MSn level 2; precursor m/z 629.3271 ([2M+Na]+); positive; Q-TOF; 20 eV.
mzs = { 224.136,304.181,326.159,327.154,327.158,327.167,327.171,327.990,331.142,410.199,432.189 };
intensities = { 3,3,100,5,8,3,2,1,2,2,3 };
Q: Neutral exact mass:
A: 303.1695
Q: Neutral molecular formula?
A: C15H21N5O2
Q: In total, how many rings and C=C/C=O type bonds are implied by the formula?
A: 8
